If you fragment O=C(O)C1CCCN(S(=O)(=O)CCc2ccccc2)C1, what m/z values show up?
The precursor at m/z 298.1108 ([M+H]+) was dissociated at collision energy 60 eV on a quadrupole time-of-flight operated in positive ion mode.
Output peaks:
**TALL** 77.038, 79.054, 103.055, 105.070
CCS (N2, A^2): 157.8
